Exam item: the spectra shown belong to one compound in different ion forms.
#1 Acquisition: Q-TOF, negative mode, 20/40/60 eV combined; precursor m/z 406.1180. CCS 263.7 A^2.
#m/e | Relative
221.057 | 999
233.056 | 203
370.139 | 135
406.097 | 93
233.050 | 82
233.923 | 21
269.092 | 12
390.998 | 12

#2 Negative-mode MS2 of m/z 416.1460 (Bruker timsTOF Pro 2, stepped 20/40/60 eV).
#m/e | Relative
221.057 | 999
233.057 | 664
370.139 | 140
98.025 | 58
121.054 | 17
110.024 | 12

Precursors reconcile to 371.1486 from 406.1180 as [M+Cl]-, 371.1478 from 416.1460 as [M+HCOO]-.
Give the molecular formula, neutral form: C19H21N3O5
Label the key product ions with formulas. from the [M+HCOO]- precursor, 370.139 C19H20N3O5-; 233.057 C11H9N2O4-; 221.057 C10H9N2O4-; 98.025 C4H4NO2-
Output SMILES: COc1ccc(C)cc1N1CC(C(=O)NCc2ccc(C(N)=O)o2)CC1=O
Which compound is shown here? N-[(5-carbamoylfuran-2-yl)methyl]-1-(2-methoxy-5-methylphenyl)-5-oxopyrrolidine-3-carboxamide
